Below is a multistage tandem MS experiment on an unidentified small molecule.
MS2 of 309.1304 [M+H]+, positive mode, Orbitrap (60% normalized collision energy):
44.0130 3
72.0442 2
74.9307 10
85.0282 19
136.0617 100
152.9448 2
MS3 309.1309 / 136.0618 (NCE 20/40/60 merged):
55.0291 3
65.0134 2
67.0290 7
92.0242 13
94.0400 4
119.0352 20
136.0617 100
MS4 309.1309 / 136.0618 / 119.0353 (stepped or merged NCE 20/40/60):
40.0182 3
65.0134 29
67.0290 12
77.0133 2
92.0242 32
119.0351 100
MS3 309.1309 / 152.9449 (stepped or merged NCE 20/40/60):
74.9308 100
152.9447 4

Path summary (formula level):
C12H17N6O4+, minus C7H11NO4 gives C5H6N5+, minus H3N gives C5H3N4+
Question: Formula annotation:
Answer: C12H16N6O4
Question: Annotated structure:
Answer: CCNC(=O)C1OC(n2cnc3c(N)ncnc32)C(O)C1O
Question: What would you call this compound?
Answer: N-ETHYL-5'-CARBOXAMIDO ADENOSINE
